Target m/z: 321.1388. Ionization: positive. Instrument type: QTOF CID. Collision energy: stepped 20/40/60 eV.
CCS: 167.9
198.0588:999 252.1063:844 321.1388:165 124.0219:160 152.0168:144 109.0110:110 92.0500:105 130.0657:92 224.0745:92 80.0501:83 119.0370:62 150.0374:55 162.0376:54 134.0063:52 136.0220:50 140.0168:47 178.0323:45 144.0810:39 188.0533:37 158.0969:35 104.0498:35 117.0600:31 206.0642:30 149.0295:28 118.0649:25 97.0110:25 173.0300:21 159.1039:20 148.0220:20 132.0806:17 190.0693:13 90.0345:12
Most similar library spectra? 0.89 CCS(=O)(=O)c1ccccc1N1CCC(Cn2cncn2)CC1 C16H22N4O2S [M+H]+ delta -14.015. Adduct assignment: [M+H]+. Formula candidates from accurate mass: C15H26ClO3P (+2.2 ppm), C15H20N4O2S (+2.6 ppm), C16H21N2O3P (+7.9 ppm), C10H18F2N8S (-8.7 ppm); 48 CHNOPSFCl formulas within 10 ppm. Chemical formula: C15H20N4O2S. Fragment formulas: 252.1063 C13H18NO2S+; 198.0588 C9H12NO2S+; 152.0168 C7H6NOS+; 124.0219 C6H6NS+; 109.0110 C6H5S+. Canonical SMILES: C(C)S(=O)(=O)c1ccccc1N1CCC(n2ccnn2)CC1.
